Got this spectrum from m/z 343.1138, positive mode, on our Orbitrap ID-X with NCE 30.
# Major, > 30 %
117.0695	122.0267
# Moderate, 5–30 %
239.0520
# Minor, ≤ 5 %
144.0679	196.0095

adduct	[M+H]+
neutral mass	342.1072
formula	C15H22N2O3S2
smiles	CN(CC(=O)N1CCSC(c2ccccc2)CC1)S(C)(=O)=O
